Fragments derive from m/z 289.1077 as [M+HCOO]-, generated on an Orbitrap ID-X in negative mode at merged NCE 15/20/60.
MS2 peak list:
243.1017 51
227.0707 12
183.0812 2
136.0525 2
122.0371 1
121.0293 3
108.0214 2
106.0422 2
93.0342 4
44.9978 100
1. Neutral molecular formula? C15H16O3
2. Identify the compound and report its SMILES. c1cc(O)cc(CCc2cc(O)cc(OC)c2)c1
3. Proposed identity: batatasin III
